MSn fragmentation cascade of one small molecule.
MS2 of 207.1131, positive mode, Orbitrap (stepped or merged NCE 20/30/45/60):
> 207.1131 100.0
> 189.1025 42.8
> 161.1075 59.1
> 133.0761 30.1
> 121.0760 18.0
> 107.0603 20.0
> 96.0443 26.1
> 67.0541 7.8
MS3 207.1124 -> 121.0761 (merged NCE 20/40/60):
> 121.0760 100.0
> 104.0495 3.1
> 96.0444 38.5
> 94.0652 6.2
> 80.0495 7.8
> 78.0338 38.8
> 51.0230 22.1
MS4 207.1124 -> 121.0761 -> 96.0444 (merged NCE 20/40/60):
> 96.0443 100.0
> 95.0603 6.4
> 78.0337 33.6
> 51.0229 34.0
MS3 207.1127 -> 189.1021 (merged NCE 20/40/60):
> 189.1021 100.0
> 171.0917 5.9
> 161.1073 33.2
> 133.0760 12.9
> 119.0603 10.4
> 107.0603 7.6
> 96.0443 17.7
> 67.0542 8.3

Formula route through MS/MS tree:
C11H15N2O2+ -(C4H6O2)-> C7H9N2+
C11H15N2O2+ -(H2O)-> C11H13N2O+
Adduct	[M+H]+
Formula	C11H14N2O2
Smiles	O=C(O)C1CCCN(c2ccccn2)C1
